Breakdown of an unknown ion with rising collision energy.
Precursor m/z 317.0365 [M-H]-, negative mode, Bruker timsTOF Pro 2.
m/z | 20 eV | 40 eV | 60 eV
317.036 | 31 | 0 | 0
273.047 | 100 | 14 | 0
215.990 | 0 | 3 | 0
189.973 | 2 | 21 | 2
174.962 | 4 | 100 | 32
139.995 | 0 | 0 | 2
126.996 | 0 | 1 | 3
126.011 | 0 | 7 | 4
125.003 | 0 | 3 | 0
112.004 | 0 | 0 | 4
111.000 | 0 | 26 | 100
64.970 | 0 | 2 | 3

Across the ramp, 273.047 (C11H14ClN2O2S-) is the base peak at the low end and 111.000 (C6H4Cl-) at the high end.
What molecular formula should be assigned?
C12H15ClN2O4S
What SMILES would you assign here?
O=C(O)CN1CCN(S(=O)(=O)c2ccc(Cl)cc2)CC1
Name:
2-[4-(4-chlorobenzenesulfonyl)piperazin-1-yl]acetic acid
